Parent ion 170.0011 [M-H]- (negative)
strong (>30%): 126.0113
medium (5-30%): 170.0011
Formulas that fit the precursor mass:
C6H6NO3P (-0.9 ppm), C7H6ClNO2 (-1.9 ppm), C5H2FN3O3 (+2.1 ppm)
Assigned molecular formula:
C7H6ClNO2
Product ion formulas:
126.0113 C6H5ClN-
State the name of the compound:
5-Chloro-4-methylnicotinic acid
What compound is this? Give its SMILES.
Cc1c(Cl)cncc1C(=O)O
Instrument:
Orbitrap ID-X
CE:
stepped or merged NCE 15/20/60
